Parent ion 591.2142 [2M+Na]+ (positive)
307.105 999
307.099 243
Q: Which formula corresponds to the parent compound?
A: C14H15F3N2O
Q: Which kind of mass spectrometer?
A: Bruker timsTOF Pro 2
Q: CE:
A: 20/40 eV combined
Q: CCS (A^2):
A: 225.4
